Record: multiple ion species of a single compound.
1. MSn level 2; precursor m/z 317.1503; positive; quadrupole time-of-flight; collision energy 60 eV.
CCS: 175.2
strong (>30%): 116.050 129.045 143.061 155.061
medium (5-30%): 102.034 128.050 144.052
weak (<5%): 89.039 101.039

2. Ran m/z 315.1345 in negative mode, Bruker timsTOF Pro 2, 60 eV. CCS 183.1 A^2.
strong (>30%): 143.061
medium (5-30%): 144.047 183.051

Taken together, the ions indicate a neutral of 316.1430 from 317.1503 as [M+H]+; 316.1418 from 315.1345 as [M-H]-.
formula: C17H20N2O4
fragments: from the [M+H]+ precursor, 155.061 C10H7N2+; 143.061 C9H7N2+; 128.050 C9H6N+
smiles: CCOC(=O)c1cc(NC(=O)COC(C)C)c2ccccc2n1
